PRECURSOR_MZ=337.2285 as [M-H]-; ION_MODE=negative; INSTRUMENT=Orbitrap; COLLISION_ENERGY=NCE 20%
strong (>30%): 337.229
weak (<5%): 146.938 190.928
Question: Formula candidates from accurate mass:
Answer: C22H30N2O (-0.1 ppm), C19H31FN2O2 (-3.5 ppm), C17H30F4N2 (+3.7 ppm); 8 CHNOPSFCl formulas within 5 ppm
Question: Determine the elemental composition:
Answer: C22H30N2O
